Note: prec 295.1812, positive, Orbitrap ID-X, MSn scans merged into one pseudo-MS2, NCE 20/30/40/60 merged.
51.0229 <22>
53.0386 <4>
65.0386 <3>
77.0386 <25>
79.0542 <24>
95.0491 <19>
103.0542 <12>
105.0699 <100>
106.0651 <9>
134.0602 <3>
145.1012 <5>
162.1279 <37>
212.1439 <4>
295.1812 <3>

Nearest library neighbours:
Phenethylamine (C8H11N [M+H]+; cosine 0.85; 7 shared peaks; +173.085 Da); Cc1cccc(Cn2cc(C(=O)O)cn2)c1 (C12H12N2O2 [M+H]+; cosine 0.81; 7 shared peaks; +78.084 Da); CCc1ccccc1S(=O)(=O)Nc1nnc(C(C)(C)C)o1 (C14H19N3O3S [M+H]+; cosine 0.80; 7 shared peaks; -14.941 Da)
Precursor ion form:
[M+H]+
Neutral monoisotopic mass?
294.1732
Possible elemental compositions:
C11H24ClFN6 (+1.4 ppm), C19H22N2O (+2.4 ppm), C17H27O2P (-3.2 ppm), C9H20F2N8O (+3.8 ppm); 8 CHNOPSFCl formulas within 5 ppm
Proposed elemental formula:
C19H22N2O
Anyone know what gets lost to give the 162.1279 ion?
C8H7NO
Top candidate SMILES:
C1CC1c1cc[nH]c1C(=O)N(Cc1ccccc1C)C1CC1
